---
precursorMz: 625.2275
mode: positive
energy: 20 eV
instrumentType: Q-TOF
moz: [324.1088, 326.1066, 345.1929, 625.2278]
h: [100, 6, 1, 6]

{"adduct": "[2M+Na]+", "formula": "C13H20ClN3O3", "fragments": "324.1088 C13H20ClN3NaO3+"}
